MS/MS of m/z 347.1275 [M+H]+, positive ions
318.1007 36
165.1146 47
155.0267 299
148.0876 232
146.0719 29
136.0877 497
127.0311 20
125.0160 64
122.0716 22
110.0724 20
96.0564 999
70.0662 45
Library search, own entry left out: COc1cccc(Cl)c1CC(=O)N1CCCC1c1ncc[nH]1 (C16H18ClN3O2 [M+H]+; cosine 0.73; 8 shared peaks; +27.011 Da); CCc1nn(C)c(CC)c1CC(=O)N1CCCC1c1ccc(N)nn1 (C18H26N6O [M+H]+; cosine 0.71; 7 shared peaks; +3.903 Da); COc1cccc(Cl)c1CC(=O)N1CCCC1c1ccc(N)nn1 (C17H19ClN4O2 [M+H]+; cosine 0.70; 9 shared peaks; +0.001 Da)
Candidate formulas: C14H28ClFO2S2 (-0.3 ppm), C17H19ClN4O2 (+1.6 ppm), C16H24Cl2N2O2 (-3.6 ppm), C14H22F4O3S (-6.8 ppm); 90 CHNOPSFCl formulas within 10 ppm
Which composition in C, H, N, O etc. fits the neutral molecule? C17H19ClN4O2
Functional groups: amide; methoxy; secondary amine; benzene ring; pyrrolidine; aryl chloride
Output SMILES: COc1cccc(Cl)c1CC(=O)Nc1ccc(C2CCCN2)nn1
Known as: 2-(2-chloro-6-methoxyphenyl)-N-[6-(pyrrolidin-2-yl)pyridazin-3-yl]acetamide
MS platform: Bruker timsTOF Pro 2
Which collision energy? 40 eV
Collision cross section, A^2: 185.4
